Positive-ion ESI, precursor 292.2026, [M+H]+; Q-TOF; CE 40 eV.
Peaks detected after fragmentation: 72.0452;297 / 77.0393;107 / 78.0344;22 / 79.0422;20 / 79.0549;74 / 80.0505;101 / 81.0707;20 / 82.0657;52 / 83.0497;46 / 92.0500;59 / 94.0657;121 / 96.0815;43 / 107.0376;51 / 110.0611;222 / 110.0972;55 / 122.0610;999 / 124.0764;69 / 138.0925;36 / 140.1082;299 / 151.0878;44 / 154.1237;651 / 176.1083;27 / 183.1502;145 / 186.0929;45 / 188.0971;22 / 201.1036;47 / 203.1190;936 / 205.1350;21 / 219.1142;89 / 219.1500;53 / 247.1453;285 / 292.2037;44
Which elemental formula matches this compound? C16H25N3O2. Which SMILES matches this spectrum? COc1cccc(CN2CCC(CC(=O)N(C)C)CC2)n1.
